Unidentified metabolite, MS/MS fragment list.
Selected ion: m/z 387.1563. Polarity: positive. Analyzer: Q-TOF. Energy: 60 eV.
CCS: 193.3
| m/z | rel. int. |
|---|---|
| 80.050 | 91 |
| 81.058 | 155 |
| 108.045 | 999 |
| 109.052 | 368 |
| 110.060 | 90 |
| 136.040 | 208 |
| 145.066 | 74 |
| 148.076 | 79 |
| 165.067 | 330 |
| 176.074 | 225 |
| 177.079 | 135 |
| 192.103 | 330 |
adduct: [M+H]+
formula: C20H22N2O6
smiles: COc1cc2c(cc1OC)C(CC(=O)O)N(C(=O)c1cccc(=O)n1C)CC2
